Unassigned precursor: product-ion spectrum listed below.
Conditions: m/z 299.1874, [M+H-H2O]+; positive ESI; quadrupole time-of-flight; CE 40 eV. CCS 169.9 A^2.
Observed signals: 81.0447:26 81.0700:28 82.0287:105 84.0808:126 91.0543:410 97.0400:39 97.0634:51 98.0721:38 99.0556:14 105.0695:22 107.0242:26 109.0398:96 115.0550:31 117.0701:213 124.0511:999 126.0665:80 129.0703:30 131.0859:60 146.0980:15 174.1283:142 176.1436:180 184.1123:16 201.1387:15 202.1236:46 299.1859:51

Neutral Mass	316.1899
Precursor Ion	C17H23N4O+
Fragments	202.1236 C13H16NO+, 174.1283 C12H16N+, 126.0665 C5H8N3O+, 124.0511 C5H6N3O+, 109.0398 C5H5N2O+, 91.0543 C7H7+, 84.0808 C5H10N+, 82.0287 C4H4NO+
Formula	C17H24N4O2
Rdbe	8
Groups	amide; tertiary amine; urea; benzene ring; piperazine
Smiles	Cc1ccc(C(=O)N2CCN(CCN3CCNC3=O)CC2)cc1
